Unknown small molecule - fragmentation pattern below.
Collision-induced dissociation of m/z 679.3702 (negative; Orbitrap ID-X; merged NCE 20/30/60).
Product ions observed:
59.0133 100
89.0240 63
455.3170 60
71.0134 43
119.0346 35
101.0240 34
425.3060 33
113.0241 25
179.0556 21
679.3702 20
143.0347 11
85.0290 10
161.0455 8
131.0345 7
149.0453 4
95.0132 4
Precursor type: [M-H]-
Neutral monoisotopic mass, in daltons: 680.3772
Give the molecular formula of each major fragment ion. 455.3170 C29H43O4-; 119.0346 C4H7O4-; 89.0240 C3H5O3-; 71.0134 C3H3O2-; 59.0133 C2H3O2-
Give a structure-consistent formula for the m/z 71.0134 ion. C3H3O2-
Provide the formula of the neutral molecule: C36H56O12
What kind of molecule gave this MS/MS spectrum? Lipids and lipid-like molecules > Prenol lipids
To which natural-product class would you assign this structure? Terpenoids; Triterpenoids
State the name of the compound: Tenuifolin
Structural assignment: OC1C(OC2C(O)CC3(C)C(CCC4(C)C3CC=C3C5CC(C)(C)CCC5(C(=O)O)CCC34CO)C2(C)C(=O)O)OC(CO)C(O)C1O
